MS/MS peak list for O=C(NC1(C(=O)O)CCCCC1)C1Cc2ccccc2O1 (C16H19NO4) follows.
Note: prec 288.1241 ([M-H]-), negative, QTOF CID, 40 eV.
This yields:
244.135=3,202.123=4,201.129=3,182.082=34,181.074=5,162.055=3,147.045=44,145.030=4,144.045=3,142.087=18,119.050=100,117.034=9,106.043=8
